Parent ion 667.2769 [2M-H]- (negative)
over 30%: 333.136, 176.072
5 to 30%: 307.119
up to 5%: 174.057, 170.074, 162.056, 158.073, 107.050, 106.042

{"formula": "C19H18N4O2", "precursor_ion": "C38H35N8O4-", "smiles": "Cc1ccc(C(=O)N2CCn3c(nnc3-c3ccccc3)C2)cc1O", "instrument": "Bruker timsTOF Pro 2", "collision_energy": "60 eV", "ccs": "254.1"}
